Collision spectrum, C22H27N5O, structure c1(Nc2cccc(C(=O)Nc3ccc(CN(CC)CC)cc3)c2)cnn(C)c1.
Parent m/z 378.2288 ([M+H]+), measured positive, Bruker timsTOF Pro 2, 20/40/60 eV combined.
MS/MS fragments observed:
peak_mz,int
305.140,67
200.082,100
172.087,44
171.080,5
157.064,13
155.061,29
145.076,11
131.061,4
128.050,3
118.065,3
117.057,2
116.051,2
104.050,5
